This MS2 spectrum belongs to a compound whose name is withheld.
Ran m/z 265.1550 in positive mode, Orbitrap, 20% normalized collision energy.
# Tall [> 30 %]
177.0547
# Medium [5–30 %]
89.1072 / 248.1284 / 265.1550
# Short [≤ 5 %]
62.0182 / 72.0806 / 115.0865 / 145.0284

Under [M+H]+, neutral M equals 265.1550 - 1.0073 = 264.1477 Da.
Candidates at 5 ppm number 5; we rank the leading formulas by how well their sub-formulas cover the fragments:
C14H20N2O3 +1.3 ppm, 97%
C12H22F2N2S +2.1 ppm, 96%
C7H20N8OS -1.3 ppm, 20%
C11H21FN2O4 -3.1 ppm, 11%
C9H21ClN6O +4.5 ppm, 11%
Candidate C14H20N2O3 preferred (+1.3 ppm, RDBE 6); candidates such as C12H22F2N2S achieve the same coverage only with more heteroatom kinds.
Diagnostic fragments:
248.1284 C14H18NO3+, loss of ammonia (H3N)
177.0547 C10H9O3+, loss of C4H12N2; feruloyl acylium
89.1072 C4H13N2+, loss of a feruloyl unit (C10H8O3)
72.0806 C4H10N+, loss of C10H11NO3
Fragment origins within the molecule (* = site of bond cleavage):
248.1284 *CCCCNC(=O)C=Cc1ccc(O)c(OC)c1
177.0547 *C(=O)C=Cc1ccc(O)c(OC)c1
89.1072 *NCCCCN
72.0806 *CCCCN
Predicted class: Phenylpropanoids and polyketides / Cinnamic acids and derivatives
Which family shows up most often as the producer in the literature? Solanaceae
Spectrum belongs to Feruloylputrescine (C14H20N2O3); structure given as COc1cc(C=CC(=O)NCCCCN)ccc1O.
